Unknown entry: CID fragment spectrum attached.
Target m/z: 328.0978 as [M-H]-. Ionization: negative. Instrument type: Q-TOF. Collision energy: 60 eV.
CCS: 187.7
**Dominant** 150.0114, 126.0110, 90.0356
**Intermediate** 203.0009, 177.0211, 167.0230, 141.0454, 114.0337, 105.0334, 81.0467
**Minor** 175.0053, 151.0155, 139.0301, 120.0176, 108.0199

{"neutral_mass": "329.1043", "precursor_ion": "C16H15ClN5O-", "fragments": "203.0009 C10H4ClN2O-, 141.0454 C9H5N2-, 90.0356 C6H4N-, 81.0467 C4H5N2-", "formula": "C16H16ClN5O", "groups": "amide, benzene ring, pyrazole, aryl chloride", "smiles": "CCCn1cc(NC(=O)c2cnn(-c3ccccc3Cl)c2)cn1"}
